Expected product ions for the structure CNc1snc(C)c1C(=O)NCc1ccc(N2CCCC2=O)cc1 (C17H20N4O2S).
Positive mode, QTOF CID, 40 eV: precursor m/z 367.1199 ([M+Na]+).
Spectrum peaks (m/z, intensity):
| Ion m/z | height (%) | ion |
| :-: | :-: | :-: |
| 107.0826 | 9 |  |
| 122.0918 | 11 |  |
| 134.0675 | 10 |  |
| 186.0508 | 10 |  |
| 197.0816 | 6 |  |
| 213.0993 | 100 | C11H14N2NaO+ |
Ion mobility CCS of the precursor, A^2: 185.7
